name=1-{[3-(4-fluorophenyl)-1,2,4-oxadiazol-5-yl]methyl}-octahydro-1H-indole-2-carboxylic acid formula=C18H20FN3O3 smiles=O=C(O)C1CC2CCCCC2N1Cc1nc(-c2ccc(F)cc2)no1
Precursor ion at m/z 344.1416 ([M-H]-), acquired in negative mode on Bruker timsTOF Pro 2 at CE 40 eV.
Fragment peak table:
mz:82.0177 int:32 "C3H2N2O-"
mz:97.0407 int:8
mz:120.0261 int:40
mz:120.0813 int:19 "C8H10N-"
mz:137.0502 int:5 "C7H6FN2-"
mz:161.0522 int:25 "C9H6FN2-"
mz:161.1079 int:14
mz:167.1198 int:71
mz:168.1026 int:13 "C9H14NO2-"
mz:176.0391 int:39 "C9H5FN2O-"
mz:177.1031 int:24 "C10H13N2O-"
mz:179.1193 int:100
